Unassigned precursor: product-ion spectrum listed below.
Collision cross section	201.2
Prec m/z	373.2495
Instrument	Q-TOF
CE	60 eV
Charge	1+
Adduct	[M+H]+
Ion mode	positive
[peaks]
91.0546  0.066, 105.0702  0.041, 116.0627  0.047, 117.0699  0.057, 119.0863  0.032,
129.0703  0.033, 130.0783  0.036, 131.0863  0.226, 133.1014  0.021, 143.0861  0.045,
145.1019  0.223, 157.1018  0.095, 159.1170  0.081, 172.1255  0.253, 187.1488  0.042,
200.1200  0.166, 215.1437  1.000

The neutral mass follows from [M+H]+ as 373.2495 - 1.0073 = 372.2422 Da.
Within 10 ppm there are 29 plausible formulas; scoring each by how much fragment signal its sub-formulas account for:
C22H32N2O3 +2.5 ppm, 100%
C20H29FN6 -4.2 ppm, 100%
C27H32O -8.3 ppm, 100%
The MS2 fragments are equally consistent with C22H32N2O3 and with C27H32O; C22H32N2O3 is the formula (+2.5 ppm, RDBE 8).
Fragment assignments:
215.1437 C15H19O+, loss of C7H14N2O2
200.1200 C14H16O+, loss of C8H17N2O2
172.1255 C13H16+, loss of C9H17N2O3
145.1019 C11H13+, loss of C11H20N2O3
131.0863 C10H11+, loss of C12H22N2O3
Annotated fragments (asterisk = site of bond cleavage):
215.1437 *C(=O)c1ccc2c(c1)C(C)(C)CCC2(C)C
Confirmed: CC1(C)CCC(C)(C)c2cc(C(=O)NCC3(C(N)=O)CCOCC3)ccc21 (C22H32N2O3).
